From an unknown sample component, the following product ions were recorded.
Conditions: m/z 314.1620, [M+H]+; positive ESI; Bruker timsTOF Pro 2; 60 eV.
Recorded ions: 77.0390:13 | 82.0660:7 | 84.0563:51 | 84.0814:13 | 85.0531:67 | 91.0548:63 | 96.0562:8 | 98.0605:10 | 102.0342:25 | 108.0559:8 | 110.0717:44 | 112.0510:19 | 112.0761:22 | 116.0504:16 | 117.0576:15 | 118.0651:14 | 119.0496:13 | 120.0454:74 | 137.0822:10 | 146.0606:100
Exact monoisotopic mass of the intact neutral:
313.1539
Parent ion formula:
C16H20N5O2+
Annotate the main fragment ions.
146.0606 C9H8NO+, 120.0454 C7H6NO+, 112.0761 C6H10NO+, 112.0510 C4H6N3O+, 110.0717 C5H8N3+, 102.0342 C7H4N+, 91.0548 C7H7+, 84.0563 C3H6N3+
Can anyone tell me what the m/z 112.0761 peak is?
C6H10NO+
Neutral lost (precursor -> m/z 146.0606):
C7H12N4O
Formula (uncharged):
C16H19N5O2
Anyone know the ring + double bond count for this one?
10
Groups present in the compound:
tertiary amine, nitrile, benzene ring, morpholine
What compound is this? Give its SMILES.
Cn1cnnc1C1CN(CCOc2ccccc2C#N)CCO1
